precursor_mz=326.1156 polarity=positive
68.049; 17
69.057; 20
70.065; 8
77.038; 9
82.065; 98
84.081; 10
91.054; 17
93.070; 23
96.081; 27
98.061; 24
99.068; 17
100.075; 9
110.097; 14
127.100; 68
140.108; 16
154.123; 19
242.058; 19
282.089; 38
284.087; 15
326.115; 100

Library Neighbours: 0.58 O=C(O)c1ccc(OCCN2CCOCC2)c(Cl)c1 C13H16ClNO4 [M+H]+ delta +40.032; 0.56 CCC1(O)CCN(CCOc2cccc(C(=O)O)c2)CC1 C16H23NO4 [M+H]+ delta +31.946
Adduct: [M+H]+
Neutral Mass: 325.1081
Candidate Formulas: C16H20ClNO4 (+0.7 ppm), C12H21F2N3OS2 (-3.3 ppm), C14H16F5NO2 (-5.5 ppm), C14H19ClF3NO2 (+8.3 ppm), C9H19N5O6S (+8.4 ppm); 56 CHNOPSFCl formulas within 10 ppm
Formula: C16H20ClNO4
Fragments: 282.089 C14H17ClNO3+, 242.058 C11H13ClNO3+, 127.100 C7H13NO+, 98.061 C5H8NO+, 96.081 C6H10N+, 93.070 C7H9+, 82.065 C5H8N+, 69.057 C4H7N+
Smiles: O=C(O)c1ccc(OCCN2C3CCC2CC(O)C3)c(Cl)c1
Instrument: Bruker timsTOF Pro 2
Collision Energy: 40 eV
Ccs: 175.2
